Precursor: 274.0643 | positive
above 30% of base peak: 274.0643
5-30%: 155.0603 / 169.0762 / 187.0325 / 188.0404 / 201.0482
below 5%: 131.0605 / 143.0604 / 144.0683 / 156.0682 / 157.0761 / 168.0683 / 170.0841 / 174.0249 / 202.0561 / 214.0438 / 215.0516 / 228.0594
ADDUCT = [M+H]+
CANDIDATE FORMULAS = C13H11N3O2S (-0.6 ppm), C8H12ClN7S (+2.5 ppm), C8H14F3N3S2 (-4.0 ppm), C7H17Cl2N5S (-4.2 ppm); 18 CHNOPSFCl formulas within 5 ppm
FORMULA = C13H11N3O2S
FRAGMENTS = 214.0438 C11H8N3S+; 143.0604 C9H7N2+
SMILES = Cc1ncsc1-c1nc2ccccc2n1CC(=O)O
NAME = 2-[2-(4-methyl-1,3-thiazol-5-yl)-1H-1,3-benzodiazol-1-yl]acetic acid
INSTRUMENT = Orbitrap ID-X, MSn scans merged into one pseudo-MS2
COLLISION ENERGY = NCE 20/40/60 merged
